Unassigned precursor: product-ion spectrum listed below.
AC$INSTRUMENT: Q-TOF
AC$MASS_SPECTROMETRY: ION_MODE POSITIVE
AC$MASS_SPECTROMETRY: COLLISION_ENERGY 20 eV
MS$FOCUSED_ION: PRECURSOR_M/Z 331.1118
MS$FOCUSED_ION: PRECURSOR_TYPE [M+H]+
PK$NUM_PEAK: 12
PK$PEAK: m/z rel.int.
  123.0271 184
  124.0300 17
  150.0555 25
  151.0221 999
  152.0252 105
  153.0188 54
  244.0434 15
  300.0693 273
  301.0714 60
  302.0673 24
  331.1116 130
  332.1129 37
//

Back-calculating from [M+H]+, 331.1118 - 1.0073 yields a neutral mass of 330.1045 Da.
Note: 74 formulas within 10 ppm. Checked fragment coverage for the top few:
C14H19FN2O4S -1.3 ppm, 92%
C17H18N2O3S +2.2 ppm, 90%
C11H20F2N2O5S -4.8 ppm, 88%
C11H19N6O2PS +5.3 ppm, 87%
Parsimony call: C17H18N2O3S (+2.2 ppm, RDBE 10) beats C14H19FN2O4S, which covers the fragments equally but needs more heteroatom kinds.
Fragment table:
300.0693 C16H14NO3S+, loss of methylamine (CH5N)
151.0221 C8H7OS+, loss of C9H12N2O2
123.0271 C7H7S+, loss of C10H12N2O3
Q: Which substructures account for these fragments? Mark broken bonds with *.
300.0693 *C(=O)c1ccc(OC)c(NC(=O)c2sccc2C2CC2)c1
151.0221 *C(=O)c1sccc1C1CC1
123.0271 *c1sccc1C1CC1
Match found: C17H18N2O3S / CNC(=O)c1ccc(OC)c(NC(=O)c2sccc2C2CC2)c1
